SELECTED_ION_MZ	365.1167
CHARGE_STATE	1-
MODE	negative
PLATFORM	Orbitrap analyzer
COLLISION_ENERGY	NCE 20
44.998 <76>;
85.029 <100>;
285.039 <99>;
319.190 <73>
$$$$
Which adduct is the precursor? [M+Cl]-. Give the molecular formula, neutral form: C19H22O5. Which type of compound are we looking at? Prenol lipids / Terpene lactones. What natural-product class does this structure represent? Terpenoids / Diterpenoids / Colensane and Clerodane diterpenoids. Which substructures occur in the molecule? lactone; ketone; alcohol; furan. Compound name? 5'-(furan-3-yl)-4a-hydroxy-4,7-dimethylspiro[5,6,7,8a-tetrahydro-1H-naphthalene-8,3'-oxolane]-2,2'-dione. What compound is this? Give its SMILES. CC1=CC(=O)CC2C1(O)CCC(C)C21CC(c2ccoc2)OC1=O. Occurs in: Croton schiedeanus.
